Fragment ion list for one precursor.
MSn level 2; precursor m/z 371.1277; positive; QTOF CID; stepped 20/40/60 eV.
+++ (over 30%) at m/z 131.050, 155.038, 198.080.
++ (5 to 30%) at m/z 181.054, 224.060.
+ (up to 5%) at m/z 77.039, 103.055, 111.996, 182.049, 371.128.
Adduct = [M+H]+
Formula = C19H19ClN4O2
Smiles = O=C(NCc1cc2ccccc2o1)N1CCN(c2ccc(Cl)cn2)CC1
